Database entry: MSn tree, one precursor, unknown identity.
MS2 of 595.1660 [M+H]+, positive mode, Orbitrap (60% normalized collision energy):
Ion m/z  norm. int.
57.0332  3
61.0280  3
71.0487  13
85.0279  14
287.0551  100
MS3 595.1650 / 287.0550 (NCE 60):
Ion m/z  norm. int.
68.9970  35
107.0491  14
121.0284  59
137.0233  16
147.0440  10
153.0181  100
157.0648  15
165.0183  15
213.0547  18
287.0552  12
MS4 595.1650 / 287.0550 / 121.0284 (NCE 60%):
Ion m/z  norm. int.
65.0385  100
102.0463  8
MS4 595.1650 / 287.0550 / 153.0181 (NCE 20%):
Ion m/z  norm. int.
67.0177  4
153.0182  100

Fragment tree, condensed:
C27H31O15+, minus C12H20O9 gives C15H11O6+, minus C8H6O4 gives C7H5O2+
C27H31O15+, minus C12H20O9 gives C15H11O6+, minus C8H6O2 gives C7H5O4+
FORMULA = C27H30O15
SMILES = CC1OC(OCC2OC(Oc3c(-c4ccc(O)cc4)oc4cc(O)cc(O)c4c3=O)C(O)C(O)C2O)C(O)C(O)C1O
NAME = Kaempferol 3-robinobioside
REPORTED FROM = Ginkgo biloba, Camellia sinensis, Prunus avium and others
